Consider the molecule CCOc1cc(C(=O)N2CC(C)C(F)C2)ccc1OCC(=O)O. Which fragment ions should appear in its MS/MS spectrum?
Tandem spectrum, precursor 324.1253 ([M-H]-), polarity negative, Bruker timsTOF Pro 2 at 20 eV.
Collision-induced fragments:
{237.0808, 5%} [C12H12FNO3-] {238.0888, 5%} [C12H13FNO3-] {266.1208, 100%} [C14H17FNO3-] {324.1262, 2%} [C16H19FNO5-].
